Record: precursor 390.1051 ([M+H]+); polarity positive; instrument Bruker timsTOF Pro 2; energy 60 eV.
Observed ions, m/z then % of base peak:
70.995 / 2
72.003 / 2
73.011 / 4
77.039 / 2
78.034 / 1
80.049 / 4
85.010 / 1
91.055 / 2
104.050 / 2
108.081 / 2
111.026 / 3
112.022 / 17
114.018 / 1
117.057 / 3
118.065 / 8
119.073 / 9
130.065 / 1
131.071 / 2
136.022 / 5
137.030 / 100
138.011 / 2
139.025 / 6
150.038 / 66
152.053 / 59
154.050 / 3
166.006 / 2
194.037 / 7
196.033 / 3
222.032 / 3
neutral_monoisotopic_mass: 389.0965. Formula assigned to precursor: C19H21ClN3O2S+. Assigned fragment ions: 152.053 C8H10NS+, 150.038 C8H8NS+, 137.030 C7H7NS+. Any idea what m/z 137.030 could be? C7H7NS+. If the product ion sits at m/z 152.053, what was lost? C11H11ClN2O2. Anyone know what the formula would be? C19H20ClN3O2S. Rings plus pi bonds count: 11. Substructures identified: amide, lactam, benzene ring, thiazole, aryl chloride. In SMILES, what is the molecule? Cc1csc(C(NC(=O)c2cc(N3CCCC3=O)ccc2Cl)C2CC2)n1.
